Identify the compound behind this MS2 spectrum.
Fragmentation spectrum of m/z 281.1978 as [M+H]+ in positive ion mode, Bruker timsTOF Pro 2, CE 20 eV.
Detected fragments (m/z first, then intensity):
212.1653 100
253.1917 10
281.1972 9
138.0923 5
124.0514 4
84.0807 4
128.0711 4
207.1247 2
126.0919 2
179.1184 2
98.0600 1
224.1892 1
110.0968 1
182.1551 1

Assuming [M+H]+, subtracting the adduct gives 281.1978 - 1.0073 = 280.1905 Da for the neutral.
For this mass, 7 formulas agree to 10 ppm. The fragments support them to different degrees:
C11H25FN4O3 -1.9 ppm, 18%
C14H24N4O2 +2.1 ppm, 100%
C12H29N2O3P -3.8 ppm, 14%
C9H25ClN8 +5.2 ppm, 15%
C14H24N4O2 (+2.1 ppm, RDBE 5) gives the best fit to the product ions.
What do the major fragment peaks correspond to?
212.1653 C12H22NO2+, loss of C2H3N3
138.0923 C8H12NO+, loss of C6H13N3O
128.0711 C6H10NO2+, loss of C8H15N3
124.0514 C5H6N3O+, loss of C9H19NO
84.0807 C5H10N+, loss of C9H15N3O2; tetrahydropyridinium (piperidine type)
Cleavage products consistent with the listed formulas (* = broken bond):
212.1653 *CCC(=O)N1CCC(OCC(C)C)CC1
138.0923 *CCC(=O)N1CCC(*)CC1
128.0711 *OC1CCN(C(*)=O)CC1
124.0514 *C(=O)CCn1ccnn1
With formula C14H24N4O2, the structure that explains the spectrum is CC(C)COC1CCN(C(=O)CCn2ccnn2)CC1.
